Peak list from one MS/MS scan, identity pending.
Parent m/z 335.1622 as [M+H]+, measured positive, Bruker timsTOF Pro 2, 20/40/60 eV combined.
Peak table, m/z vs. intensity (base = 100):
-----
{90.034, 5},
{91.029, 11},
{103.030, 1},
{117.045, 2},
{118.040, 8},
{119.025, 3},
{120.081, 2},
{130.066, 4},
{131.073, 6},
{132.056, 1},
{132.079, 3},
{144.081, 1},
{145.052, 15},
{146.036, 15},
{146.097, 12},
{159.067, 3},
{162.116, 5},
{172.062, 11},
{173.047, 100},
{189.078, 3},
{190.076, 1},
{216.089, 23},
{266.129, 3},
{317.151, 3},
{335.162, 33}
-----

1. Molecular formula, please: C18H18N6O
2. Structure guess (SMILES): c1ccc2c(c1)N(C)CCN(C(=O)c1cccnc1-n1cncn1)C2
